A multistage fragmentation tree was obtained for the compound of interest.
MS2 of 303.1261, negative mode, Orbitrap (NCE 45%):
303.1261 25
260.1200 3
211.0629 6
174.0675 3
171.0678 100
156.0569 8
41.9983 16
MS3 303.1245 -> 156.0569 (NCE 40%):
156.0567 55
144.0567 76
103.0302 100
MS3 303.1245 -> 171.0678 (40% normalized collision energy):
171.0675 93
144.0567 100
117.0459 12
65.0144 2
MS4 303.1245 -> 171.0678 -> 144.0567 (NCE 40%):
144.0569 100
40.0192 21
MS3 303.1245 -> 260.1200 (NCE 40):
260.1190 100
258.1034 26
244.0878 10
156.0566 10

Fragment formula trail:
C18H15N4O- -(C9H9NO)-> C9H6N3-
C18H15N4O- -(C9H8O)-> C9H7N4- -(CHN)-> C8H6N3-
C18H15N4O- -(CHNO)-> C17H14N3-
Adduct: [M-H]-
Formula: C18H16N4O
Smiles: O=C(CCc1ccccc1)Nc1cnc(-c2cccnc2)nc1
Name: 3-PHENYL-N-[2-(PYRIDIN-3-YL)PYRIMIDIN-5-YL]PROPANAMIDE
